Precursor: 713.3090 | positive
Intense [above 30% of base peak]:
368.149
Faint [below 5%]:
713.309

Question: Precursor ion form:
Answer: [2M+Na]+
Question: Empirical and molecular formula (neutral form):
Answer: C20H19N5O
Question: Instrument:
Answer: Bruker timsTOF Pro 2
Question: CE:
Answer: 20 eV
Question: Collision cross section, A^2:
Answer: 256.0
